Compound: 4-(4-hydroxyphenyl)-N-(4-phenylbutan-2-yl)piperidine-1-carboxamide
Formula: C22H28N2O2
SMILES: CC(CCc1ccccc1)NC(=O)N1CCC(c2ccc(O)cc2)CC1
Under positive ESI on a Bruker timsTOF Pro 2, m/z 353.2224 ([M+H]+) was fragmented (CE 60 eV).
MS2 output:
BIG PEAKS (> 30 %) at m/z 91.0546	107.0496.
MID-SIZE PEAKS (5–30 %) at m/z 77.0390	84.0808	105.0702	119.0495	121.0650	131.0492	132.0570	133.0650	146.0731.
CCS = 192.0
